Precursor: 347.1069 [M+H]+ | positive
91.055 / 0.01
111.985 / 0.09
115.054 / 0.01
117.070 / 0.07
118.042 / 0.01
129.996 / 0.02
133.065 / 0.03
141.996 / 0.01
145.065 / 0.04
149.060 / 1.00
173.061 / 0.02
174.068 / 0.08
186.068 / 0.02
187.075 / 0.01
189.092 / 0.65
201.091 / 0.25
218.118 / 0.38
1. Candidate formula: C17H18N2O4S
2. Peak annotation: 218.118 C13H16NO2+, 189.092 C12H13O2+, 149.060 C9H9O2+
3. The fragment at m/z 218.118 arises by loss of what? C4H3NO2S
4. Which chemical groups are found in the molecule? carboxylic acid, tertiary amine, benzene ring, pyrrolidine, thiazole
5. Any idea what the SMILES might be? O=C(O)c1csc(CN2CCCC2c2cccc3c2OCCO3)n1
6. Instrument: Bruker timsTOF Pro 2
7. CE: 40 eV
8. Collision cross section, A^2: 174.2
